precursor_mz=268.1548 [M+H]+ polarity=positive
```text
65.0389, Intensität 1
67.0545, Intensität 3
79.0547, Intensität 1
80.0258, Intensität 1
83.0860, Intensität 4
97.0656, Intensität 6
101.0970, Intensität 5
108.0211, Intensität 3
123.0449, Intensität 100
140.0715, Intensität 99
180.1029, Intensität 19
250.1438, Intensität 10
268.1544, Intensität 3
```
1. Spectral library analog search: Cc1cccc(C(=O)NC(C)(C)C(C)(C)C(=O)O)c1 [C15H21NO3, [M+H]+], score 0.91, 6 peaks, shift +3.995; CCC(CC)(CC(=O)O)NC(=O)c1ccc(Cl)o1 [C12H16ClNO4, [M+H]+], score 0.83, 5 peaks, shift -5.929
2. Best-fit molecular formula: C14H21NO4
3. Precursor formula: C14H22NO4+
4. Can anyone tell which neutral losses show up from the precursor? H2O (water) to 250.1438
5. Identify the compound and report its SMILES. CCc1ccc(C(=O)NC(C)(C)C(C)(C)C(=O)O)o1
6. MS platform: Bruker timsTOF Pro 2
7. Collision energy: stepped 20/40/60 eV
8. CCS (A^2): 161.0
